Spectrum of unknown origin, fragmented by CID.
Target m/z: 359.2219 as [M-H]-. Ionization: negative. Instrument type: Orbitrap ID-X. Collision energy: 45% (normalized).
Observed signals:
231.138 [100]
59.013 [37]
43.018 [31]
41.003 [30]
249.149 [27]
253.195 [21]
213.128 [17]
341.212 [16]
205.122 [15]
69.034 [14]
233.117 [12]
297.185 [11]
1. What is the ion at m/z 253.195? C19H25-
2. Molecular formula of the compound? C22H32O4
3. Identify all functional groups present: carboxylic acid, alcohol, alkyne
4. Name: Iloprost
5. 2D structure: CC#CCC(C)C(O)C=CC1C(O)CC2CC(=CCCCC(=O)O)CC21
